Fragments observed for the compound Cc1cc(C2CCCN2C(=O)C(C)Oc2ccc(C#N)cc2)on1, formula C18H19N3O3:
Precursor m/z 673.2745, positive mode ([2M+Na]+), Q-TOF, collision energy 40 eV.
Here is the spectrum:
Abundant (>30%): 348.1317
Less abundant (5-30%): 188.0819,145.0411
Low abundance (<5%): 119.0727
CCS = 247.3
